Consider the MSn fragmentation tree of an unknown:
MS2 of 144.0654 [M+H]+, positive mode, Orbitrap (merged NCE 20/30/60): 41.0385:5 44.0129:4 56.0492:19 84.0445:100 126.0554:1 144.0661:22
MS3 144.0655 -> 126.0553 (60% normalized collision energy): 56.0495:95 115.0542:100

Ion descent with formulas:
C6H10NO3+ -(H2O)-> C6H8NO2+
- Suggest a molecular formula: C6H9NO3
- 2D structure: C1CC(CC(=O)O)NC1=O
